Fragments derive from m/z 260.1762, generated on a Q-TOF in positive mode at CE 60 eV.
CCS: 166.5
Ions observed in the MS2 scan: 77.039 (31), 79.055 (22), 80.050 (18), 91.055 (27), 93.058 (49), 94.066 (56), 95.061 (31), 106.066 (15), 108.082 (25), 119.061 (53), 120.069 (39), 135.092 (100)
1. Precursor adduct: [M+H]+
2. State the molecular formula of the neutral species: C15H21N3O
3. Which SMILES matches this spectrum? Cn1ncc2c1CCCC2NC(=O)C1CC=CCC1
4. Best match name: N-(1-methyl-4,5,6,7-tetrahydro-1H-indazol-4-yl)cyclohex-3-ene-1-carboxamide
